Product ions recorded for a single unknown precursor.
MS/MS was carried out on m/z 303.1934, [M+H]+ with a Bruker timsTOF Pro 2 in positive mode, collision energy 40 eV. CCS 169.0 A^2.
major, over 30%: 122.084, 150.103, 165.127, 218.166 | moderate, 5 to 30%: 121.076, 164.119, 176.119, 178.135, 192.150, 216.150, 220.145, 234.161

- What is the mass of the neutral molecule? 302.1855
- Any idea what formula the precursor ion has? C15H23N6O+
- Which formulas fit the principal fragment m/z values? 234.161 C13H20N3O+, 218.166 C13H20N3+, 164.119 C9H14N3+, 150.103 C8H12N3+, 122.084 C7H10N2+
- Label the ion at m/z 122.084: C7H10N2+
- Mass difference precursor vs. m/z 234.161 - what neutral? C2H3N3
- Molecular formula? C15H22N6O
- How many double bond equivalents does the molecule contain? 8
- Substructures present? alcohol; piperidine; pyrimidine
- SMILES: CCc1nc(C)cc(N2CCCC(O)(Cn3ccnn3)C2)n1
